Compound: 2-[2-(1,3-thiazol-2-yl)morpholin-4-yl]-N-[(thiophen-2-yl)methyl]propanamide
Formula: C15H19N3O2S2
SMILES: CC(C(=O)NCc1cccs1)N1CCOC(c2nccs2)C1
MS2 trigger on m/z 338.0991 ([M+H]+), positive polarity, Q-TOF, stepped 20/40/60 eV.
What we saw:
above 30% of base peak at m/z 197.0748 [C9H13N2OS+] 338.0999 [C15H20N3O2S2+] 97.0107 [C5H5S+] 112.0760 [C6H10NO+].
5-30% at m/z 239.0852 [C11H15N2O2S+] 98.0602 [C5H8NO+] 94.0653 [C6H8N+] 112.0217 [C5H6NS+] 86.0057 [C3H4NS+] 199.0719 153.0483 [C7H9N2S+].
below 5% at m/z 126.0375 [C6H8NS+] 253.1010 [C12H17N2O2S+] 99.0065 124.0216 [C6H6NS+].
CCS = 176.9
